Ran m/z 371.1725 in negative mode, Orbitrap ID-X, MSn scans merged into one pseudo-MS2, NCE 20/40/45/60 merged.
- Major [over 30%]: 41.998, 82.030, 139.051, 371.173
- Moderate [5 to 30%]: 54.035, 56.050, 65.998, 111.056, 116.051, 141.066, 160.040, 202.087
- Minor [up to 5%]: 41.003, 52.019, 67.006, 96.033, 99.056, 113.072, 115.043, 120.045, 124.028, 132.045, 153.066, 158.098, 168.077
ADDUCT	[M-H]-
FORMULA	C19H24N4O4
PRECURSOR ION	C19H23N4O4-
DIAGNOSTIC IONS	41.998 = cyanate
SMILES	CC(C)C(NC(=O)c1ccccc1)C(=O)NCc1cc(=O)n(C)c(=O)n1C
